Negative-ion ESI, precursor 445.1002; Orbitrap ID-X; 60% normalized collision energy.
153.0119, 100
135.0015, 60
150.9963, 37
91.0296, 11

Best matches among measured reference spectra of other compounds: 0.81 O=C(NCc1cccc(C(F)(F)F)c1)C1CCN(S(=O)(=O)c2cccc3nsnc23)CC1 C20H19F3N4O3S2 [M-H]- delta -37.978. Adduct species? [M-H]-. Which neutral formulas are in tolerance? C20H22N4O4S2 (-1.7 ppm), C11H23Cl2F3N6O5 (+3.5 ppm), C22H23ClF4OS (-4.4 ppm), C23H24ClFN2S2 (+4.8 ppm); 169 CHNOPSFCl formulas within 5 ppm. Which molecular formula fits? C20H22N4O4S2. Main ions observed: 135.0015 C6H3N2S-. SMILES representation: COc1cccc(CNC(=O)C2CCCN(S(=O)(=O)c3cccc4nsnc34)C2)c1.
